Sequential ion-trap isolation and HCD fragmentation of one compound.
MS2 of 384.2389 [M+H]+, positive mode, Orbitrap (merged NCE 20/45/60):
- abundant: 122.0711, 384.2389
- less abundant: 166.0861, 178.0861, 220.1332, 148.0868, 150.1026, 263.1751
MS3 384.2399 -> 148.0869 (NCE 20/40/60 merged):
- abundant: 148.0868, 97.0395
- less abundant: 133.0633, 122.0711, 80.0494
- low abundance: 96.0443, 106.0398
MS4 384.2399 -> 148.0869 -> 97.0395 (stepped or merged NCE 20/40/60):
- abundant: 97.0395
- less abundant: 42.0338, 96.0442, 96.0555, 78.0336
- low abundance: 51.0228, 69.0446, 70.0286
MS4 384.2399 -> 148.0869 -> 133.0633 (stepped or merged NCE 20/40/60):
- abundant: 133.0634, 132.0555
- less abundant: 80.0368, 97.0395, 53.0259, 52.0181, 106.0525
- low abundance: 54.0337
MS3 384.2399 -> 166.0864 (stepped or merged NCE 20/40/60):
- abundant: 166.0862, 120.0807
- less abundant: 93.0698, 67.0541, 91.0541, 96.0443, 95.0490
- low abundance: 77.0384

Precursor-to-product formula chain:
C21H30N5O2+ -(C13H20N2O2)-> C8H10N3+ -(CH3)-> C7H7N3+
C21H30N5O2+ -(C12H18N4)-> C9H12NO2+
Q: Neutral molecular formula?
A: C21H29N5O2
Q: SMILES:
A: O=C1C2C3CCC(C3)C2C(=O)N1CCCCN1CCN(c2ncccn2)CC1
Q: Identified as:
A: Tandospirone
